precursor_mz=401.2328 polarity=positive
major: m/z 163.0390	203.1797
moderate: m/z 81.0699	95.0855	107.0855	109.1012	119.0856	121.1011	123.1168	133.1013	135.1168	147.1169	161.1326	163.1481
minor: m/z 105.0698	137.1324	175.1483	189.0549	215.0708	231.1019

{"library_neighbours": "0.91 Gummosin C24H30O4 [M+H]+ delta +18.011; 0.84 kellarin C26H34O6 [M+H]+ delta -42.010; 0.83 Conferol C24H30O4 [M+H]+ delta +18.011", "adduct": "[M+H]+", "formula": "C24H32O5", "precursor_ion": "C24H33O5+", "fragments": "203.1797 C15H23+; 163.0390 C9H7O3+; 147.1169 C11H15+; 109.1012 C8H13+; 95.0855 C7H11+", "np_class": "Shikimates and Phenylpropanoids / Coumarins / Simple coumarins", "smiles": "CC1(O)CCC2C(C)(C)C(O)CCC2(C)C1COc1ccc2ccc(=O)oc2c1", "name": "7-[(2,6-dihydroxy-2,5,5,8a-tetramethyl-3,4,4a,6,7,8-hexahydro-1H-naphthalen-1-yl)methoxy]chromen-2-one", "instrument": "Orbitrap ID-X", "collision_energy": "30% (normalized)"}
